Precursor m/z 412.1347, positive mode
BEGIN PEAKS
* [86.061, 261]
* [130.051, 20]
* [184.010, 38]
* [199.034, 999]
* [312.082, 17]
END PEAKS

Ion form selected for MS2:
[M+H]+
Neutral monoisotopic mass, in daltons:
411.1264
Formula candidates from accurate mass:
C14H25ClF3NO7 (+0.6 ppm), C14H21F3N5O4P (-2.2 ppm), C18H22FN3O5S (+2.4 ppm); 172 CHNOPSFCl formulas within 10 ppm
Proposed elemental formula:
C18H22FN3O5S
Tentative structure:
COc1cc(F)cc2sc(NC(=O)C3COCCN3C(=O)OC(C)(C)C)nc12
Which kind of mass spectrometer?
Bruker timsTOF Pro 2
Collision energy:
40 eV
Collision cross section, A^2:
197.8
